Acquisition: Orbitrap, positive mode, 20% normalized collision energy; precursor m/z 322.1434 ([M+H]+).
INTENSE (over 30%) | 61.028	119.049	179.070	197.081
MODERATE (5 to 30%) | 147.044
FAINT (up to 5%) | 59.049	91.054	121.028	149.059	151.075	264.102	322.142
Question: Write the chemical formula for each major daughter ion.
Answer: 179.070 C10H11O3+, 147.044 C9H7O2+, 119.049 C8H7O+, 91.054 C7H7+, 61.028 C2H5O2+
Question: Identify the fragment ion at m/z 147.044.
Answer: C9H7O2+
Question: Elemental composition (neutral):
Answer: C20H19NO3
Question: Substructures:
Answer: amide, methoxy, benzene ring
Question: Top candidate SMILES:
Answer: COCCOc1ccccc1C(=O)Nc1cccc2ccccc12
Question: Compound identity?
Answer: 2-(2-methoxyethoxy)-N-(1-naphthyl)benzamide
